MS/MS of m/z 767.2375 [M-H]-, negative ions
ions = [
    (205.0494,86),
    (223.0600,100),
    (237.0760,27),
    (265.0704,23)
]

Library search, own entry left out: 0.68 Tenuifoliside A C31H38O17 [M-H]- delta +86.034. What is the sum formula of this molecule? C35H44O19. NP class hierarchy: Shikimates and Phenylpropanoids; Lignans. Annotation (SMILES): COc1cc(C=CC(=O)OCC2OC(OC3(CO)OC(CO)C(O)C3OC(=O)C=Cc3cc(OC)c(OC)c(OC)c3)C(O)C(O)C2O)cc(OC)c1O. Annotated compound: Tenuifoliside C. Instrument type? Orbitrap ID-X. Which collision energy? NCE 30%.
